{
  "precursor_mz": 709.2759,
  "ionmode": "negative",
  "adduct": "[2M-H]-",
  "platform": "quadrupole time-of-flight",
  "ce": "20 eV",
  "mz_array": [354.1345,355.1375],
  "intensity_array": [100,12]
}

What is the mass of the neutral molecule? 355.1420. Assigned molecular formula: C20H21NO5. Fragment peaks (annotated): 354.1345 C20H20NO5-. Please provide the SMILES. O=C(O)CC1COCCN1C(=O)COc1ccccc1-c1ccccc1.
